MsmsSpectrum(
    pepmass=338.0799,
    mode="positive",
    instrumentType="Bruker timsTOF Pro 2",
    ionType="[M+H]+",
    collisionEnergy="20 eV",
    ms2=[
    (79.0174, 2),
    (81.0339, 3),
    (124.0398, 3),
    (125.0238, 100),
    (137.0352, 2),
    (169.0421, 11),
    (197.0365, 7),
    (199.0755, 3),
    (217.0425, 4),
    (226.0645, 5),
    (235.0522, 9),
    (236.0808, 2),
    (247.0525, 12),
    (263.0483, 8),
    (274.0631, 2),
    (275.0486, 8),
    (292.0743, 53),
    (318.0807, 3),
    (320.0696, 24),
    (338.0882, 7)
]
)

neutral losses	H2O (water) to 320.0696, CH2O2 (formic acid (or H2O + CO)) to 292.0743
formula	C16H16ClNO5
smiles	Cc1cc(OCC(=O)NCc2ccc(C(=O)O)o2)cc(C)c1Cl
name	5-{[2-(4-chloro-3,5-dimethylphenoxy)acetamido]methyl}furan-2-carboxylic acid
